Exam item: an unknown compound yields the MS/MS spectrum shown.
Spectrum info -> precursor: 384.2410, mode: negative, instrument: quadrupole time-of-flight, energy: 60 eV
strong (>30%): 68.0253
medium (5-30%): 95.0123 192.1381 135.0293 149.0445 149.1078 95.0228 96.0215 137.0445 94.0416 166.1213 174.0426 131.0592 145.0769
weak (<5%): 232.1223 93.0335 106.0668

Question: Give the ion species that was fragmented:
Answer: [M-H]-
Question: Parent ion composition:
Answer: C21H30N5O2-
Question: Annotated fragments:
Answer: 192.1381 C12H18NO-; 135.0293 C5H3N4O-; 68.0253 C2H2N3-
Question: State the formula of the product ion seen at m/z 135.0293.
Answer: C5H3N4O-
Question: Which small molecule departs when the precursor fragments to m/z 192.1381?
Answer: C9H12N4O
Question: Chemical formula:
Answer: C21H31N5O2
Question: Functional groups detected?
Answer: amide, piperidine
Question: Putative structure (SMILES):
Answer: O=C(NC1(C2CCN(C(=O)C3(C4CCCCC4)CC3)CC2)CC1)c1c[nH]nn1
